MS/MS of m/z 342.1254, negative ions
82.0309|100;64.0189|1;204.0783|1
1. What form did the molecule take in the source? [M-H]-
2. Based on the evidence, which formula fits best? C21H17N3O2
3. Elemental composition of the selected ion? C21H16N3O2-
4. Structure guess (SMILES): c1ccccc1-c1cc(C(=O)NCc2cc(C)on2)c2ccccc2n1
5. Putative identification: N-[(5-methyl-1,2-oxazol-3-yl)methyl]-2-phenylquinoline-4-carboxamide
6. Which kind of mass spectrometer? Bruker timsTOF Pro 2
7. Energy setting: 60 eV
8. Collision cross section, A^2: 190.2
